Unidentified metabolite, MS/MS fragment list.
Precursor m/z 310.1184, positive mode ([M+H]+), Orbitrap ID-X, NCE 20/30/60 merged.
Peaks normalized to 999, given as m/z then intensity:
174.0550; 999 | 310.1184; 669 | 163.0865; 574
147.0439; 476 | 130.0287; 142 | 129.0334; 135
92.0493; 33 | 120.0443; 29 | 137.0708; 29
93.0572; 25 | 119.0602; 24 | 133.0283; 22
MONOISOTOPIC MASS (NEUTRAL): 309.1113. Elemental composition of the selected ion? C17H16N3O3+. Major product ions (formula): 174.0550 C10H8NO2+, 163.0865 C9H11N2O+, 130.0287 C8H4NO+. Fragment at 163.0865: C9H11N2O+. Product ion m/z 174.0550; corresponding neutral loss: C7H8N2O. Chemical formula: C17H15N3O3. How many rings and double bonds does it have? 12. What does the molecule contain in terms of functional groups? imide; benzene ring. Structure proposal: C1(c2ccc(=O)n(CCN3C(=O)c4ccccc4C3=O)n2)CC1.
